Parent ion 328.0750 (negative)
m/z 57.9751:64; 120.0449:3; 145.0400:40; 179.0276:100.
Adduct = [M-H]-
Candidate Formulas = C16H18ClF2NS (+1.9 ppm), C16H15N3O3S (-3.5 ppm), C14H9F2N7O (-4.2 ppm); 35 CHNOPSFCl formulas within 5 ppm
Formula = C16H15N3O3S
Fragments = 179.0276 C8H7N2OS-, 145.0400 C8H5N2O-, 57.9751 CNS-
Smiles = COc1cccc(NC(=O)NC(=S)NC(=O)c2ccccc2)c1
Instrument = Orbitrap ID-X
Collision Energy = 15% (normalized)
